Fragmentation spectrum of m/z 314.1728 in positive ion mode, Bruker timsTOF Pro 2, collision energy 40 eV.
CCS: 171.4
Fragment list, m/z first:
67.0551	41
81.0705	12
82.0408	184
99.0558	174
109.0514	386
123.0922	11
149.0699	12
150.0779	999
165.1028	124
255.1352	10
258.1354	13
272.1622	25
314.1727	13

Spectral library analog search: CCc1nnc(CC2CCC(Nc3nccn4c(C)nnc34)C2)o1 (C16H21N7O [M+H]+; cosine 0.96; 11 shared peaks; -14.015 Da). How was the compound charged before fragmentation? [M+H]+. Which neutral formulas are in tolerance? C15H19N7O (+1.3 ppm), C14H29ClFNOS (+4.1 ppm), C14H23N3O5 (+5.6 ppm), C11H25ClFN5O2 (-8.2 ppm); 28 CHNOPSFCl formulas within 10 ppm. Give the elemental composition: C15H19N7O. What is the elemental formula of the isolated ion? C15H20N7O+. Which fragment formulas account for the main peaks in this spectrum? 165.1028 C9H13N2O+; 150.0779 C6H8N5+; 99.0558 C4H7N2O+. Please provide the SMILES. C1CC(Nc2nccn3c(C)nnc23)CC1Cc1nnc(C)o1.
